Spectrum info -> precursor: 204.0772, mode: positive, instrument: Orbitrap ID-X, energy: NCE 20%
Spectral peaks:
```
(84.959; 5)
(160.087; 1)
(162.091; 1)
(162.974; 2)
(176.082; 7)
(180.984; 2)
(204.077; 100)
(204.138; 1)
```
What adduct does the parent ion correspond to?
[M+H]+
Predicted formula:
C10H9N3O2
Q: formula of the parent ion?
C10H10N3O2+
Note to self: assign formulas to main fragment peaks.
176.082 C9H10N3O+
Structural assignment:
Cn1cc(-c2cncc(C(=O)O)c2)cn1
